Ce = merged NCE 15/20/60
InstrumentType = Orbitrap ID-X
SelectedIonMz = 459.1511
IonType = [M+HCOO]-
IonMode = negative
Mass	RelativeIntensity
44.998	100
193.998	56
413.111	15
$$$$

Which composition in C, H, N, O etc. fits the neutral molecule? C19H17F3N8. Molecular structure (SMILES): C1CN(c2cnc3ccccc3n2)CCCN1c1ccc2nnc(C(F)(F)F)n2n1.
